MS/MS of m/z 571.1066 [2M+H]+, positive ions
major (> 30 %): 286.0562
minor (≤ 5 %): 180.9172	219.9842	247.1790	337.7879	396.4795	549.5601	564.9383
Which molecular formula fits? C12H15NO3S2. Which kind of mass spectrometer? Bruker timsTOF Pro 2. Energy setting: 20 eV. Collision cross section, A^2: 218.8.
